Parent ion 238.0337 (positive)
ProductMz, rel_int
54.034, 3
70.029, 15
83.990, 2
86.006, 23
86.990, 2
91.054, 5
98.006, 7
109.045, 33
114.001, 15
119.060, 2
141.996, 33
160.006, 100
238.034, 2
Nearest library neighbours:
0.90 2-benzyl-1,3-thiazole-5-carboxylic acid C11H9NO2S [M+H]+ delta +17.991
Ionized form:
[M+H]+
Mass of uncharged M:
237.0260
Assigned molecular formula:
C11H8FNO2S
Give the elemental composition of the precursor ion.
C11H9FNO2S+
Fragment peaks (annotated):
141.996 C5H4NO2S+; 109.045 C7H6F+; 86.006 C3H4NS+
Anything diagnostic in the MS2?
109.045 = fluorobenzyl, 91.054 = benzyl/tropylium
Calc. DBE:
8
Putative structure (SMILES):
O=C(O)c1cnc(Cc2ccc(F)cc2)s1
Instrument:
Orbitrap ID-X
CE:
NCE 45
